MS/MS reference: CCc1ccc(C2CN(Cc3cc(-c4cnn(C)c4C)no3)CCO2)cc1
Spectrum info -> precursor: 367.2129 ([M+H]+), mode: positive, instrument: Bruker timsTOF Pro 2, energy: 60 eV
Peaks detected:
m/e|I
91.055|0.301
105.071|0.453
117.071|0.489
119.087|0.546
122.072|0.233
130.067|1.000
144.082|0.685
148.088|0.304
158.098|0.571
174.092|0.652
CCS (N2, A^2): 203.8
